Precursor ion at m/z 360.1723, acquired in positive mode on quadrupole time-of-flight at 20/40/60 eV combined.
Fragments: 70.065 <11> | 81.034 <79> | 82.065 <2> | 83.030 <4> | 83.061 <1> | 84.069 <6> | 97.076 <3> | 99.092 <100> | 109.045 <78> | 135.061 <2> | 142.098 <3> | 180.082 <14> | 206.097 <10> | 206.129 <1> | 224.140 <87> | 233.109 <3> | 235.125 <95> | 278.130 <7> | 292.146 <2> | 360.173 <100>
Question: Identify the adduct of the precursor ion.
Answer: [M+H]+
Question: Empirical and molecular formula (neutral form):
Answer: C19H22FN3O3
Question: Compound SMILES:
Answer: O=C(CN1CCN(C(=O)Cc2ccccc2F)CC1)NCc1ccco1
